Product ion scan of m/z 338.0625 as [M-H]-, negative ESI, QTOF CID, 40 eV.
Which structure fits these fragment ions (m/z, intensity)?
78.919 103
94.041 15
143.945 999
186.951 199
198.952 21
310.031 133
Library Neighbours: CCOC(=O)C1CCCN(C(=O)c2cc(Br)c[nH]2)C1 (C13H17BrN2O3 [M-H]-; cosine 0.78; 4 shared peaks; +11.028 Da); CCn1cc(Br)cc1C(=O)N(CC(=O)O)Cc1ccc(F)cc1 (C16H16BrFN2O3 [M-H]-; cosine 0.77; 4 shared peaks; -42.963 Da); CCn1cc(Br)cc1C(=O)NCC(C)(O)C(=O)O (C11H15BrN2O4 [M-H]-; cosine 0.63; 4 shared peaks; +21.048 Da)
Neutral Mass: 339.0695
Formula: C13H18BrN5O
Neutral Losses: C2H4 (ethylene) to 310.031
Diagnostic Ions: 78.919 = bromide
Smiles: CC(CNC(=O)c1cc(Br)cn1CC)c1nncn1C
Name: 4-bromo-1-ethyl-N-[2-(4-methyl-4H-1,2,4-triazol-3-yl)propyl]-1H-pyrrole-2-carboxamide
